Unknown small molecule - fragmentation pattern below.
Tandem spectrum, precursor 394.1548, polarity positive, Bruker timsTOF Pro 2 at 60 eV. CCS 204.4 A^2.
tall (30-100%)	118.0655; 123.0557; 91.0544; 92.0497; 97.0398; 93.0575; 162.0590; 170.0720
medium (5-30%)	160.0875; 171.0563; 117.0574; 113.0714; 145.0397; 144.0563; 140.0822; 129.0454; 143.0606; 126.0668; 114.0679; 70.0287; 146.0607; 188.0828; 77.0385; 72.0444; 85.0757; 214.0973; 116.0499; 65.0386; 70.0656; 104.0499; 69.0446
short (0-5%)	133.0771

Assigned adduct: [M+H]+. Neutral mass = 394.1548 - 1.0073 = 393.1475 Da.
Even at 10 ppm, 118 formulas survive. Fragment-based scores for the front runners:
C15H17F2N9O2 +0.5 ppm, 100%
C16H21FN7O2P -0.8 ppm, 100%
C17H23N5O4S +1.1 ppm, 100%
C12H18F3N9O3 -2.4 ppm, 100%
C20H19F4N3O +2.8 ppm, 100%
C17H23N5O4S or C15H17F2N9O2? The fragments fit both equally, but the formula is C17H23N5O4S (+1.1 ppm, RDBE 9).
The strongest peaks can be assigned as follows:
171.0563 C10H7N2O+, loss of C7H17N3O3S
170.0720 C10H8N3+, loss of C7H16N2O4S
162.0590 C6H12NO2S+, loss of C11H12N4O2
160.0875 C9H10N3+, loss of C8H14N2O4S
123.0557 C6H7N2O+, loss of C11H17N3O3S
118.0655 C8H8N+, loss of C9H16N4O4S
97.0398 C4H5N2O+, loss of C13H19N3O3S
93.0575 C6H7N+, loss of C11H17N4O4S
92.0497 C6H6N+, loss of C11H18N4O4S
In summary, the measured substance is CC1N=C(C(=O)NCCN2CCS(=O)(=O)CC2)NN(c2ccccc2)C1=O, of composition C17H23N5O4S.
